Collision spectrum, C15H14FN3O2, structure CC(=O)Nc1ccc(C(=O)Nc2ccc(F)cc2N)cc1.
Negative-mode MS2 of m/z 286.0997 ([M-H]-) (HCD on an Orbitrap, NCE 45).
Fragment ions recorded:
major, over 30%: 151.0307,268.0880 [C15H11FN3O-]. moderate, 5 to 30%: 92.0501 [C6H6N-],131.0246 [C7H3N2O-],134.0607 [C8H8NO-],225.0698 [C13H8FN3-],226.0776 [C13H9FN3-]. minor, up to 5%: 41.9982 [CNO-],116.0711,125.0511 [C6H6FN2-].
